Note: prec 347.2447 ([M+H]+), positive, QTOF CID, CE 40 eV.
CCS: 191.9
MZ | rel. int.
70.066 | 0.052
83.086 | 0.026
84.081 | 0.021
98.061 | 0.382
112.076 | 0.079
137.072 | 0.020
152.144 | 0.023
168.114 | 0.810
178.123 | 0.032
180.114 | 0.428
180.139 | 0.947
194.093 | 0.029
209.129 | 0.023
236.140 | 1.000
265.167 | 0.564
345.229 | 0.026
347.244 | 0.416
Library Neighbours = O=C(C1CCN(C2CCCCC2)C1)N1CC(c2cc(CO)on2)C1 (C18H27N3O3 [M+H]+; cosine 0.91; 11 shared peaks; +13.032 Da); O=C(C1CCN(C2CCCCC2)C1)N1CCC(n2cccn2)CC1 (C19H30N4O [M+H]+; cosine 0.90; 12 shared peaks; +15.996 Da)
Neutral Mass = 346.2369
Formula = C19H30N4O2
Fragments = 265.167 C13H21N4O2+, 236.140 C12H18N3O2+, 180.139 C11H18NO+, 180.114 C9H14N3O+, 168.114 C8H14N3O+
Groups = amide; tertiary amine; piperidine; pyrrolidine
Smiles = C1CC(c2nc(C)no2)CCN1C(=O)C1CCN(C2CCCCC2)C1
